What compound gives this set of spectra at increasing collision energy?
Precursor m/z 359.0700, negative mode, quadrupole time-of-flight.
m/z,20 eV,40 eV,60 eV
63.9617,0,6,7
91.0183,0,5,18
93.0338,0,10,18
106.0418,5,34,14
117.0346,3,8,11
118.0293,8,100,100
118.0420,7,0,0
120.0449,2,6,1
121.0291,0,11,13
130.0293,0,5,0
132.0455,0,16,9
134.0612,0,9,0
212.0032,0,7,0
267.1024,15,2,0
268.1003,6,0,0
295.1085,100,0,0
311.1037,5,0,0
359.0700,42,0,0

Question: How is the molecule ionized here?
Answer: [M-H]-
Question: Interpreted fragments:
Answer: 132.0455 C8H6NO-; 121.0291 C7H5O2-; 118.0293 C7H4NO-; 117.0346 C8H5O-; 106.0418 C7H6O-; 93.0338 C6H5O-; 91.0183 C6H3O-
Question: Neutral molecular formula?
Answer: C17H16N2O5S
Question: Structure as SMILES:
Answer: CC(NS(=O)(=O)Cc1noc2ccccc12)c1ccc2c(c1)OCO2
